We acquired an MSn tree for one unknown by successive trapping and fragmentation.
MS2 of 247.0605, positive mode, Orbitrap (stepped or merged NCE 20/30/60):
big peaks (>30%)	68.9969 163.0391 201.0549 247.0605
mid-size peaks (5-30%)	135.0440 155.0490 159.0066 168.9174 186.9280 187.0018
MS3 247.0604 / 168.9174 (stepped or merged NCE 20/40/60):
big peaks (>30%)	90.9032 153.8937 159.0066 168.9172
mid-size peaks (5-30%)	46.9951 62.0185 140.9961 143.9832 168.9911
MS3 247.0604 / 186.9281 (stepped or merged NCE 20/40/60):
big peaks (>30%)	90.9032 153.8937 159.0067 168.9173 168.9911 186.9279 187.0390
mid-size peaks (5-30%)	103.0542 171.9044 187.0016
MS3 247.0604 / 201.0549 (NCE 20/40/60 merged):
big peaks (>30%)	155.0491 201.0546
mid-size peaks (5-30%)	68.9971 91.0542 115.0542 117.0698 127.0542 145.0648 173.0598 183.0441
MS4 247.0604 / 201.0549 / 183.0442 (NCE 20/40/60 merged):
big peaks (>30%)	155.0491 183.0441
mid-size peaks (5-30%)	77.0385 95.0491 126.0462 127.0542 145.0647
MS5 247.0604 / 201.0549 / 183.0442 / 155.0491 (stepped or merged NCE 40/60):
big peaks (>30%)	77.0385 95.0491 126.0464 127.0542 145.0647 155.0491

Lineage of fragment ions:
C13H11O5+, minus CH2O2 gives C12H9O3+, minus H2O gives C12H7O2+, minus CO gives C11H7O+
ADDUCT	[M+H]+
FORMULA	C13H10O5
SMILES	O=c1cc(O)cc(C=Cc2ccc(O)c(O)c2)o1
NAME	hispidin
